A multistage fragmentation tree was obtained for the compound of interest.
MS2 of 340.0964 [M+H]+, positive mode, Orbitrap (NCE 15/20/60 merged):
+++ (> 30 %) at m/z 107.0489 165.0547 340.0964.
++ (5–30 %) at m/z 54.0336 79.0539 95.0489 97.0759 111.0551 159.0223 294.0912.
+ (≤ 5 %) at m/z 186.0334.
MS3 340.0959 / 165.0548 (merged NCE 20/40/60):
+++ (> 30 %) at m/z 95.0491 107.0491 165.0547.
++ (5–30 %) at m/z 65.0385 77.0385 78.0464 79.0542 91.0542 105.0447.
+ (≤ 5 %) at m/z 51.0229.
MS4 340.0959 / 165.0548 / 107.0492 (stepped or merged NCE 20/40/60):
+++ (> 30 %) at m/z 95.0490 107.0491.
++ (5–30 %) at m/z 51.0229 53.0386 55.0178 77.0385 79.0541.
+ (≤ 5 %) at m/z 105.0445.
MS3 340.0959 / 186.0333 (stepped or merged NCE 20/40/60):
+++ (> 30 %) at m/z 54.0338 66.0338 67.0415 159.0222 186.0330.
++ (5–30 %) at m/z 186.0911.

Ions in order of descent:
C14H18N3O5S+, minus C5H9N3O2S gives C9H9O3+, minus C2H2O2 gives C7H7O+
C14H18N3O5S+, minus C8H10O3 gives C6H8N3O2S+
1. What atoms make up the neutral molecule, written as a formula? C14H17N3O5S
2. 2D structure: Cc1cnn(C)c1S(=O)(=O)NCc1cccc(OCC(=O)O)c1
